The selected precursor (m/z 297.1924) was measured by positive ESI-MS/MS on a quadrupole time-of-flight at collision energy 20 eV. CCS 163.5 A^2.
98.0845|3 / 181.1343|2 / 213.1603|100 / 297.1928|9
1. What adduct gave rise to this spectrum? [M+H]+
2. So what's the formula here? C14H24N4O3
3. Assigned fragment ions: 213.1603 C11H21N2O2+
4. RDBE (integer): 5
5. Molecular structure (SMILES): COC1(CN2CCN(C)C(c3nc(C)no3)C2)CCOC1
6. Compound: 4-[(3-methoxyoxolan-3-yl)methyl]-1-methyl-2-(3-methyl-1,2,4-oxadiazol-5-yl)piperazine
